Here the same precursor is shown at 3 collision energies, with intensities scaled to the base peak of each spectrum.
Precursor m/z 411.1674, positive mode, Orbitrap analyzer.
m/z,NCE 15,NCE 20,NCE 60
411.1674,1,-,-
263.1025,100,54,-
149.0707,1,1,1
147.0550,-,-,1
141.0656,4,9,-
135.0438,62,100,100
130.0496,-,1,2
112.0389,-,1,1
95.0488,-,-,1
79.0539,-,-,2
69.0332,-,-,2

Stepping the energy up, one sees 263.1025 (C13H15N2O4+) lose its lead to 135.0438 (C8H7O2+).
- What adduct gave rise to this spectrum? [M+H]+
- Label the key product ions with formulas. 263.1025 C13H15N2O4+; 135.0438 C8H7O2+
- Anyone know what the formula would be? C21H22N4O5
- What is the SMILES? O=C(CCCNC(=O)N1CC(=O)Nc2ccccc21)NCc1ccc2c(c1)OCO2
